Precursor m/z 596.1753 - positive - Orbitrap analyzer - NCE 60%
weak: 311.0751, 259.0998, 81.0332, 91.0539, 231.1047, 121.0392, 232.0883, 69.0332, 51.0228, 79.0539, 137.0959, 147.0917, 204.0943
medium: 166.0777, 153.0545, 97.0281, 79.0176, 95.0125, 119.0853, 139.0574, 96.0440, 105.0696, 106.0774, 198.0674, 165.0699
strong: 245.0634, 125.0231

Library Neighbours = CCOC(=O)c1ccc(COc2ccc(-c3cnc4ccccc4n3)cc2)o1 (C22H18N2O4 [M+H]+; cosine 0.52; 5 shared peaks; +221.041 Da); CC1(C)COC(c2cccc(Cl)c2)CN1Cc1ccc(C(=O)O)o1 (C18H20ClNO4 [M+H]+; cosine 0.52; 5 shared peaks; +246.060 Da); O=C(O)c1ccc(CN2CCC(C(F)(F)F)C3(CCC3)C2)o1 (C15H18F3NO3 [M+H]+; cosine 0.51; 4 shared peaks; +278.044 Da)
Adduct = [M+H]+
Neutral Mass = 595.1698
Formula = C31H33NO7S2
Precursor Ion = C31H34NO7S2+
Rdbe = 16
Class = Biphenyls and derivatives
Smiles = c1cc(-c2ccc(CN(Cc3ccc(C(=O)OCC)o3)S(=O)(=O)c3c(C)cc(C)cc3C)cc2)cc(S(C)(=O)=O)c1
